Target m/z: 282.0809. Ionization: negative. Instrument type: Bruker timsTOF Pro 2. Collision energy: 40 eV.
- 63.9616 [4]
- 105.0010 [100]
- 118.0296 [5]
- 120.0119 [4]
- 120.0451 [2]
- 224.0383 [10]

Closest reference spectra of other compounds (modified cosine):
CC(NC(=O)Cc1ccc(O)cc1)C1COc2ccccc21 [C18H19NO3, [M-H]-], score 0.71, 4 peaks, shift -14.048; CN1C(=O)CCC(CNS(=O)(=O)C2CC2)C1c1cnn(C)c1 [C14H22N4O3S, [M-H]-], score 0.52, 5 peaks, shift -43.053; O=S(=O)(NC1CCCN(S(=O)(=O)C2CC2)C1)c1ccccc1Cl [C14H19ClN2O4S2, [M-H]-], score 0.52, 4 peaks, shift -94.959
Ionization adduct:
[M-H]-
Elemental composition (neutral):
C13H17NO4S
Fragment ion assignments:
224.0383 C10H10NO3S-; 118.0296 C7H4NO-; 105.0010 C3H5O2S-
Proposed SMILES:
O=S(=O)(NC1c2ccccc2OCC1CO)C1CC1
